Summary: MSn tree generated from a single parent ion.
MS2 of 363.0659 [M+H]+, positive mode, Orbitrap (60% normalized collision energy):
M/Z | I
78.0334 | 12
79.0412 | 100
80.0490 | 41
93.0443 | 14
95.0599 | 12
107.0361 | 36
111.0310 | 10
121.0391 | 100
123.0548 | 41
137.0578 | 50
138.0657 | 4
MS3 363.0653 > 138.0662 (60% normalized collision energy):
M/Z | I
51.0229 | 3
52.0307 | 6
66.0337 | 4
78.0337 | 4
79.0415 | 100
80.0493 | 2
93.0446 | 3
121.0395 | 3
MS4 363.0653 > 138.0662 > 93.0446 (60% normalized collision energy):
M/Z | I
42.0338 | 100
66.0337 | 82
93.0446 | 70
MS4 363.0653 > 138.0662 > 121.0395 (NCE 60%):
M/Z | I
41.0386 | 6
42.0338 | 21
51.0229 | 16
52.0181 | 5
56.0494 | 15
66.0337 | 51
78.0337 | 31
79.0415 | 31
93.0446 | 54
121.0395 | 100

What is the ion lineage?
C16H13ClFN4O3+ -(C10H5ClFNO2)-> C6H8N3O+ -(CH3NO)-> C5H5N2+
C16H13ClFN4O3+ -(C10H5ClFNO2)-> C6H8N3O+ -(H3N)-> C6H5N2O+
1. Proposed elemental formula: C16H12ClFN4O3
2. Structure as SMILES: O=C(NNC1CC(=O)N(c2ccc(F)c(Cl)c2)C1=O)c1ccncc1
